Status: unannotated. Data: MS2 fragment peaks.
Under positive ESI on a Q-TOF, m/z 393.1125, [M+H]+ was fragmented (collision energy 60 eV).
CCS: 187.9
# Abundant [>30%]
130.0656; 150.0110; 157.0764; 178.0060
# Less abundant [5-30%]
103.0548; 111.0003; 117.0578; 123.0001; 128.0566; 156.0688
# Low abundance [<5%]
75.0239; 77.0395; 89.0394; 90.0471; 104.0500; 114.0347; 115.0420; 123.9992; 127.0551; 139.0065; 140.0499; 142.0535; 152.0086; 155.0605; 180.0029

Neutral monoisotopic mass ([M+H]+): 393.1125 - 1.0073 = 392.1052 Da
Filtering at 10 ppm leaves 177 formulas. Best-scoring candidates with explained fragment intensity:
C16H20ClF3N4S +0.7 ppm, 100%
C13H15F3N6O5 -1.0 ppm, 100%
C14H17ClN10S +1.4 ppm, 100%
C21H17ClN4O2 +3.1 ppm, 97%
Fragments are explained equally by C21H17ClN4O2 and C13H15F3N6O5; identified formula C21H17ClN4O2 (+3.1 ppm, RDBE 15).
Going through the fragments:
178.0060 C9H5ClNO+, loss of C12H13N3O
157.0764 C10H9N2+, loss of C11H9ClN2O2
150.0110 C8H5ClN+, loss of C13H13N3O2
130.0656 C9H8N+, loss of C12H10ClN3O2
117.0578 C8H7N+, loss of C13H11ClN3O2
Parts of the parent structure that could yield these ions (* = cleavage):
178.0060 *c1onc(-c2ccccc2Cl)c1*
157.0764 *Cc1ccccc1-n1cccn1
The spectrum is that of 3-(2-chlorophenyl)-5-methyl-N-{[2-(1H-pyrazol-1-yl)phenyl]methyl}-1,2-oxazole-4-carboxamide, C21H17ClN4O2, SMILES Cc1onc(-c2ccccc2Cl)c1C(=O)NCc1ccccc1-n1cccn1.
A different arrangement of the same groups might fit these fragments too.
